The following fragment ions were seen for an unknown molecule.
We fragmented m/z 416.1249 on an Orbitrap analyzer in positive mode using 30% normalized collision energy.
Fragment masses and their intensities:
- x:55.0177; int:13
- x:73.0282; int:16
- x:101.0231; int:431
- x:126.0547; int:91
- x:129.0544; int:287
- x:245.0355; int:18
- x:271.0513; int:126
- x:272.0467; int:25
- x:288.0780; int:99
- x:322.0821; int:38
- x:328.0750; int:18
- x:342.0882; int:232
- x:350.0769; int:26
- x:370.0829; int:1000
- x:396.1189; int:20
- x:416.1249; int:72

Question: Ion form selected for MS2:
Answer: [M+H]+
Question: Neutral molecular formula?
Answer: C18H20F3N3O3S
Question: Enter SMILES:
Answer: CCOC(=O)CCC(=O)N1CCN(c2nc3c(C(F)(F)F)cccc3s2)CC1
